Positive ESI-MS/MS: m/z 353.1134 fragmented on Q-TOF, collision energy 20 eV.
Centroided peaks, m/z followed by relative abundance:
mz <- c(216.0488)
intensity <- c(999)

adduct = [M+H]+
formula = C17H18F2N2O2S
smiles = O=C(c1c(-n2cccc2)sc2c1CCC2)N1CCOCC(F)(F)C1
